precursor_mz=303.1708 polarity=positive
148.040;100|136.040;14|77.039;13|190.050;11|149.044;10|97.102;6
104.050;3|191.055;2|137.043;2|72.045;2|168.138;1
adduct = [M+H]+
formula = C17H22N2O3
diagnostic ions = 77.039 = phenyl
groups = amide, benzene ring
smiles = c1(=O)oc2ccccc2n1CCC(=O)NC1CCCCC1C
instrument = Bruker timsTOF Pro 2
collision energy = 40 eV
ccs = 175.1
